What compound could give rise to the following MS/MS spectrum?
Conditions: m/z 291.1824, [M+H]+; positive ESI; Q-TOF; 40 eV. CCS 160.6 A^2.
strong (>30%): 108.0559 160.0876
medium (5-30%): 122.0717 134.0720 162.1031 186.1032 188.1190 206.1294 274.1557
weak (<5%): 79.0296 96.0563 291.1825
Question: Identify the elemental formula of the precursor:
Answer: C15H23N4O2+
Question: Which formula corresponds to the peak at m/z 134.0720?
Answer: C7H8N3+
Question: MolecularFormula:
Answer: C15H22N4O2
Question: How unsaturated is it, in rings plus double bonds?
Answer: 7
Question: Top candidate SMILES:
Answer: NC(=O)C1CCOC1CC1CCN(c2ncccn2)CC1
Question: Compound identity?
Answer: (2R,3R)-2-{[1-(pyrimidin-2-yl)piperidin-4-yl]methyl}oxolane-3-carboxamide
